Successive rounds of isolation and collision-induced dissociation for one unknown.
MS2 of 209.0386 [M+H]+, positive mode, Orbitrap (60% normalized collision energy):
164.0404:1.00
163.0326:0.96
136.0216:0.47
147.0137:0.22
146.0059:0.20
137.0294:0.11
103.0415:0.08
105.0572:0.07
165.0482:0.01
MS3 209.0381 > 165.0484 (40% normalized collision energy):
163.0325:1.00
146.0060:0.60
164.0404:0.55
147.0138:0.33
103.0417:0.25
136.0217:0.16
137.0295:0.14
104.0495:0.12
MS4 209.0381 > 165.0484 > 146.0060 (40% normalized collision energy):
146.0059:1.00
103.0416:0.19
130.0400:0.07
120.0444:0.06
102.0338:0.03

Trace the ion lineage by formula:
C9H9N2O2S+ -(CO2)-> C8H9N2S+ -(H5N)-> C8H4NS+
Formula	C9H8N2O2S
Smiles	Nc1nc2ccc(CC(=O)O)cc2s1
